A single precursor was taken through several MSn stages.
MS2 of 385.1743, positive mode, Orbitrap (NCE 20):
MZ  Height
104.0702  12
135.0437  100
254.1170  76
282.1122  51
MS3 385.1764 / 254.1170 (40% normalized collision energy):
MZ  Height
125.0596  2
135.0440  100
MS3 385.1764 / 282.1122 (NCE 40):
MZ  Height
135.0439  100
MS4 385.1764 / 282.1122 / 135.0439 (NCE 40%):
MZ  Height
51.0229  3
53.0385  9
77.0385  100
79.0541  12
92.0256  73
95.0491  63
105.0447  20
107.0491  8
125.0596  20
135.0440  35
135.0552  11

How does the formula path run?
C21H25N2O5+, minus C5H9NO3 gives C16H16NO2+
C21H25N2O5+, minus C4H9NO2 gives C17H16NO3+, minus C9H9NO gives C8H7O2+
1. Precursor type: [M+H]+
2. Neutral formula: C21H24N2O5
3. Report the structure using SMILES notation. COC(=O)CCNC(=O)C(Cc1ccccc1)NC(=O)c1ccc(OC)cc1
